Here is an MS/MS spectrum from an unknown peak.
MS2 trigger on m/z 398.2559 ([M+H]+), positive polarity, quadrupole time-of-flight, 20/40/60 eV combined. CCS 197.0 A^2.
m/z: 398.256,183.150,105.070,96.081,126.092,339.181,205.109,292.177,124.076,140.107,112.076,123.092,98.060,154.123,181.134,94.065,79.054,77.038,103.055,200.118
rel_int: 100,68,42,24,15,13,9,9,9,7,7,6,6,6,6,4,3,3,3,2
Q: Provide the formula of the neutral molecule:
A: C22H31N5O2
Q: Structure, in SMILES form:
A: Cc1cccc(Cn2[nH]ccc2=NC(=O)CN2CCC(C(=O)NC(C)C)CC2)c1
